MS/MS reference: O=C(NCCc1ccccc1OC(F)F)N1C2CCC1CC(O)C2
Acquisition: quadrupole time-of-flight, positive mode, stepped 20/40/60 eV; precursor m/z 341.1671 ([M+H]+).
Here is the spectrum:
| m/z | rel. int. | ion |
|---|---|---|
| 341.168 | 999 | C17H23F2N2O3+ |
| 93.070 | 548 | C7H9+ |
| 148.076 | 518 |  |
| 154.087 | 341 |  |
| 91.055 | 285 | C7H7+ |
| 77.039 | 209 | C6H5+ |
| 128.107 | 205 | C7H14NO+ |
| 321.161 | 130 | C17H22FN2O3+ |
